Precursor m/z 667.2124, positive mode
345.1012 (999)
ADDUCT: [2M+Na]+
FORMULA: C14H18N4O3S
PRECURSOR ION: C28H36N8NaO6S2+
GROUPS: sulfonamide, pyridine, pyrazole
SMILES: Cc1cccc(NS(=O)(=O)c2cnn(C3CCOCC3)c2)n1
INSTRUMENT: Bruker timsTOF Pro 2
COLLISION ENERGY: 20/40/60 eV combined
CCS: 259.3
